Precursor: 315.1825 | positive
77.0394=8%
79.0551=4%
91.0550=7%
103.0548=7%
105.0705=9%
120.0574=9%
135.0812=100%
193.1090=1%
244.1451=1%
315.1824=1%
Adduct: [M+H]+
Candidate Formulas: C11H28Cl2N6 (-0.1 ppm), C17H22N4O2 (+3.0 ppm), C13H28ClFN2O3 (-6.4 ppm), C16H26O6 (+7.3 ppm), C14H28F2O3S (+8.0 ppm); 28 CHNOPSFCl formulas within 10 ppm
Formula: C17H22N4O2
Precursor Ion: C17H23N4O2+
Diagnostic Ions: 91.0550 = benzyl/tropylium, 77.0394 = phenyl
Smiles: COc1cc(CNC2CCN(c3cnn(C)c3)C2=O)ccc1C
Name: 3-{[(3-methoxy-4-methylphenyl)methyl]amino}-1-(1-methyl-1H-pyrazol-4-yl)pyrrolidin-2-one
Instrument: Bruker timsTOF Pro 2
Collision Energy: stepped 20/40/60 eV
Ccs: 185.3
